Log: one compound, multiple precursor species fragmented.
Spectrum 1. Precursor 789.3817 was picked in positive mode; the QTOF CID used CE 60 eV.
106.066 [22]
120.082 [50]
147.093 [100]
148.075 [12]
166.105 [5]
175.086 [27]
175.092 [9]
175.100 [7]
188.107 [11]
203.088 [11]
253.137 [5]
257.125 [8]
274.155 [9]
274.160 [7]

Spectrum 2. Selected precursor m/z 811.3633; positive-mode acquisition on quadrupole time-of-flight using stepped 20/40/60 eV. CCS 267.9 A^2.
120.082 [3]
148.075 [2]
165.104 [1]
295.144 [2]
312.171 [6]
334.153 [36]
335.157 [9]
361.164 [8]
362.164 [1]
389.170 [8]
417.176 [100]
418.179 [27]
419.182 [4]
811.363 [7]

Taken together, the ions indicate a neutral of 394.1872 from 789.3817 as [2M+H]+; 394.1870 from 811.3633 as [2M+Na]+.
Formula: C19H22N8O2
Fragments: from the [2M+H]+ precursor, 188.107 C12H14NO+; 147.093 C9H11N2+; 120.082 C8H10N+; 106.066 C7H8N+
Smiles: NC(=O)CCN(C(=O)C1CCN(c2ccc3nnnn3n2)CC1)c1ccccc1
